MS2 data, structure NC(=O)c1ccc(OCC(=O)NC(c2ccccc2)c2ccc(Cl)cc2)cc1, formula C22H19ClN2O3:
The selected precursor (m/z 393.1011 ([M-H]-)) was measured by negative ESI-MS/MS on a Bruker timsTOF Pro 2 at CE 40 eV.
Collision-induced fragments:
# 5-30%
93.0349 118.0301
# above 30% of base peak
136.0405
